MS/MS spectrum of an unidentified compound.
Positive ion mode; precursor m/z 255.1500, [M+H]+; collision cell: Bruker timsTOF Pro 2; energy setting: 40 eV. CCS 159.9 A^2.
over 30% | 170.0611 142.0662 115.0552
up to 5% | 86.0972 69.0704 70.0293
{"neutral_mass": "254.1419", "precursor_ion": "C16H19N2O+", "fragments": "170.0611 C11H8NO+; 142.0662 C10H8N+", "formula": "C16H18N2O", "rdbe": "9", "groups": "amide, benzene ring", "smiles": "CCC1CN(C(=O)c2c[nH]cc2-c2ccccc2)C1"}
